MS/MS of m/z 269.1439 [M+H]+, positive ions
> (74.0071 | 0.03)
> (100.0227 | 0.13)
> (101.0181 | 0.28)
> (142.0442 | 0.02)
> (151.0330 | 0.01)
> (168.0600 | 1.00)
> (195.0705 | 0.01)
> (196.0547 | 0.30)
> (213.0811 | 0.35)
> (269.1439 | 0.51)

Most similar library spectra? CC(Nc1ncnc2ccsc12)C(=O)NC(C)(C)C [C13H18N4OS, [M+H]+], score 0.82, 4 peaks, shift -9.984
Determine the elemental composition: C12H20N4OS
Peak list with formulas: 213.0811 C8H13N4OS+; 196.0547 C8H10N3OS+; 168.0600 C7H10N3S+
What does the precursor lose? C4H8 (butene) to 213.0811
Compute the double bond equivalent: 5
Structural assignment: CC(Nc1nc(C2CC2)ns1)C(=O)NC(C)(C)C
MS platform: Bruker timsTOF Pro 2
Collision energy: stepped 20/40/60 eV
CCS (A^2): 167.0
